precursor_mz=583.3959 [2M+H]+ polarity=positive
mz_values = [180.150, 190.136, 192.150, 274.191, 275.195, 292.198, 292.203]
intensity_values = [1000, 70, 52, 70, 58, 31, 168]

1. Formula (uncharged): C16H25N3O2
2. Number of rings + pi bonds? 6
3. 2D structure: O=C(Nc1cc(C2CCCCCC2)[nH]n1)C1CCOCC1
4. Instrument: Bruker timsTOF Pro 2
5. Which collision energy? 60 eV
6. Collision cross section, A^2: 259.6
